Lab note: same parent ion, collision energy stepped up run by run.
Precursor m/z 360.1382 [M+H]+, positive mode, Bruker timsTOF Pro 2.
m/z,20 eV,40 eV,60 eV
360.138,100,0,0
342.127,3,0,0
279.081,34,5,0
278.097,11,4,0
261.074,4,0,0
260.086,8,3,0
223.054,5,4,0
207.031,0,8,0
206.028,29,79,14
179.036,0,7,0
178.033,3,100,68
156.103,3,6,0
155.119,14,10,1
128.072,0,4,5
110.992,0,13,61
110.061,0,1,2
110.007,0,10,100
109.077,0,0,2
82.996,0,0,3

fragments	278.097 C13H16N3O2S+; 206.028 C10H8NO2S+; 178.033 C9H8NOS+; 155.119 C8H15N2O+
formula	C18H21N3O3S
smiles	Cc1oc(-c2ccsc2)nc1CC(=O)N1CC(NC(=O)C2CCC2)C1
